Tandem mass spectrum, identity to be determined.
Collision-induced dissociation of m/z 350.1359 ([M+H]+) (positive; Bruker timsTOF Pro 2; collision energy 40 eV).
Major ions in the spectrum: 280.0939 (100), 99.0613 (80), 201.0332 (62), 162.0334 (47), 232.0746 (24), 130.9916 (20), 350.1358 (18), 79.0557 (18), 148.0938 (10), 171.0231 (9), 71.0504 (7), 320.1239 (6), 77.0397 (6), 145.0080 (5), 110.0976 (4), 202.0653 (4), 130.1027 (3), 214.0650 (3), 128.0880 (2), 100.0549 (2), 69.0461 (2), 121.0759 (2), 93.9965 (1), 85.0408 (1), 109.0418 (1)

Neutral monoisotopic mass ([M+H]+): 350.1359 - 1.0073 = 349.1286 Da
Got 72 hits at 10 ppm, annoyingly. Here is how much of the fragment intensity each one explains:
C17H15N7O2 -0.3 ppm, 73%
C12H26F2NO4PS -0.6 ppm, 78%
C22H17F2NO +2.3 ppm, 94%
C12H15F4N7O +3.4 ppm, 88%
C14H21F2N3O3S +4.2 ppm, 100%
Alternative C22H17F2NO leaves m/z 69.0461 unexplained; C14H21F2N3O3S annotates it as C3H5N2+.
Top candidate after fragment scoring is C14H21F2N3O3S at +4.2 ppm with RDBE 5.
Explaining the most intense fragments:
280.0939 C10H16F2N3O2S+, loss of C4H6O
232.0746 C8H14N3O3S+, loss of C6H8F2
201.0332 C7H9N2O3S+, loss of C7H13F2N
162.0334 C4H8N3O2S+, loss of C10H14F2O
99.0613 C6H8F+, loss of C8H14FN3O3S
Cleavage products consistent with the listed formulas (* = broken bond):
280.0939 *n1cc(S(=O)(=O)N(C)C2CCC(F)(F)CC2)cn1
232.0746 *N(C)S(=O)(=O)c1cnn(C2CCOC2)c1
201.0332 *S(=O)(=O)c1cnn(C2CCOC2)c1
162.0334 *N(C)S(=O)(=O)c1cnn(*)c1
ID: CN(C1CCC(F)(F)CC1)S(=O)(=O)c1cnn(C2CCOC2)c1  FORMULA: C14H21F2N3O3S
